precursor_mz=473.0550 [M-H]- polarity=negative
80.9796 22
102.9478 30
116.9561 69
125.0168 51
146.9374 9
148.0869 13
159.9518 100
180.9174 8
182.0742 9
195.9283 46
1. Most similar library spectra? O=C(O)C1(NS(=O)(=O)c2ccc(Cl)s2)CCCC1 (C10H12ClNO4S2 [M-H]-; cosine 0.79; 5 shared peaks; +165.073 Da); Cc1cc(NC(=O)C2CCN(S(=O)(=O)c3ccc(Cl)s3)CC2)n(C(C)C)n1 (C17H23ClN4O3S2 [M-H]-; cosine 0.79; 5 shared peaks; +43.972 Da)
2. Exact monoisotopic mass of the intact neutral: 474.0621
3. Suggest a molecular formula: C18H23ClN4O3S3
4. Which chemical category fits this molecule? Piperidinecarboxylic acids and derivatives
5. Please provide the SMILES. C1c2sc(NC(=O)C3CCN(S(=O)(=O)c4ccc(Cl)s4)CC3)nc2CCN1CC
6. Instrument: Orbitrap ID-X
7. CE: NCE 60%
